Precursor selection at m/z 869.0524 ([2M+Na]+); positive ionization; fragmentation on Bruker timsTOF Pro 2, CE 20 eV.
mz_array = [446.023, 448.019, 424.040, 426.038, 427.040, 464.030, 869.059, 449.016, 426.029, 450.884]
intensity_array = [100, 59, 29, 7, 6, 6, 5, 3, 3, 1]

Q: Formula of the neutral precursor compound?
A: C17H14ClF4NO3S
